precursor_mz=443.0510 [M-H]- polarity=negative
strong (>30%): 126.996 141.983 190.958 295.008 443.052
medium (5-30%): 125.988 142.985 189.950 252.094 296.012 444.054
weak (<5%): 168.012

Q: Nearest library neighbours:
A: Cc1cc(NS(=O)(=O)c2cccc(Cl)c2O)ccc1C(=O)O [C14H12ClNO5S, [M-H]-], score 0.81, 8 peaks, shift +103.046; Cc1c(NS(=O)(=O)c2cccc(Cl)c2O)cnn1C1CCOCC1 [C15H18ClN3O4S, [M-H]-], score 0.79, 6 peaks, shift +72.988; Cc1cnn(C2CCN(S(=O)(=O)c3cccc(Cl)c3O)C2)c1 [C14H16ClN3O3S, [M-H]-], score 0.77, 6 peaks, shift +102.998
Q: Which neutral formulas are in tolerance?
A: C18H21ClN2O5S2 (+0.5 ppm), C25H17O4PS (-0.5 ppm), C17H19ClFN4O3PS (-1.2 ppm), C20H20F3O2PS2 (-2.6 ppm), C18H9N10O3P (-3.1 ppm); 391 CHNOPSFCl formulas within 10 ppm
Q: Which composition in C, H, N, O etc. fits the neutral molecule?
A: C18H21ClN2O5S2
Q: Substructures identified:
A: phenol; aniline nitrogen; sulfonamide; benzene ring; piperidine; aryl chloride
Q: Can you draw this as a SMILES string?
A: Cc1ccc(S(=O)(=O)N2CCCCC2)cc1NS(=O)(=O)c1cccc(Cl)c1O
Q: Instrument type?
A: Bruker timsTOF Pro 2
Q: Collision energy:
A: 40 eV
Q: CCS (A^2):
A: 191.4
